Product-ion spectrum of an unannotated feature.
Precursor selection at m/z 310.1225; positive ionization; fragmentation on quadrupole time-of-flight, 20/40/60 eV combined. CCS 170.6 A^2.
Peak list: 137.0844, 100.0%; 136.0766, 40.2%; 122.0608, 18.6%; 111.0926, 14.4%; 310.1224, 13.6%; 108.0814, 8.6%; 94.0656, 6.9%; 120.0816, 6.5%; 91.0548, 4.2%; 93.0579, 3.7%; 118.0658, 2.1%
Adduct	[M+H]+
Formula	C14H19N3O3S
Smiles	CCn1cc(S(=O)(=O)Nc2ccc(C)c(O)c2C)nc1C
